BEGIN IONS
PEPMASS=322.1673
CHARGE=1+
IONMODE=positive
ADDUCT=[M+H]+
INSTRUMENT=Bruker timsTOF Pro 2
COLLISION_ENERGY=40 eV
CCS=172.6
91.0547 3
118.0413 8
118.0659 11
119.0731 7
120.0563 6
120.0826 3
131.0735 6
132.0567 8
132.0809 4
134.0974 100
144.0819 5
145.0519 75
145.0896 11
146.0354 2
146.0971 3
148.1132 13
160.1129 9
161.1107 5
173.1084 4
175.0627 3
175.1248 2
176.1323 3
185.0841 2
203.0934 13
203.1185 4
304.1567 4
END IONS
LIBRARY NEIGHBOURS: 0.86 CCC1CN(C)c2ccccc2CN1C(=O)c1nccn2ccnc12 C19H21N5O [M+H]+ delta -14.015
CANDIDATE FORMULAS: C17H24ClN3O (-2.4 ppm), C10H23F4N5S (-3.1 ppm), C18H19N5O (+3.3 ppm); 24 CHNOPSFCl formulas within 10 ppm
FORMULA: C18H19N5O
FRAGMENTS: 203.0934 C10H11N4O+, 145.0519 C7H5N4+, 134.0974 C9H12N+
SMILES: CC1CN(C)c2ccccc2CN1C(=O)c1nccn2ccnc12
